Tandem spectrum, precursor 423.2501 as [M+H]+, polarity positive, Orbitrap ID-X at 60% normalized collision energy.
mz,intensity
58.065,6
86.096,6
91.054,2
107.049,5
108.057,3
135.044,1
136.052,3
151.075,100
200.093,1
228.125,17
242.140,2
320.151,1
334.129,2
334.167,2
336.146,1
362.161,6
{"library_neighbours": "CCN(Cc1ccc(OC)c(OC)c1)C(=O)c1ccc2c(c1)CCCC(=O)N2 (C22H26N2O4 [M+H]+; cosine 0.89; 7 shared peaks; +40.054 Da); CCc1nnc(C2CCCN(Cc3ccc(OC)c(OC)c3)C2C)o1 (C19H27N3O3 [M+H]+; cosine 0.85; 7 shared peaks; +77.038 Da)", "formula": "C23H30N6O2", "smiles": "n1cn2nc(Cc3ccc(OC)c(OC)c3)nc2c2c(C)c(C)n(CCCN(C)C)c12"}
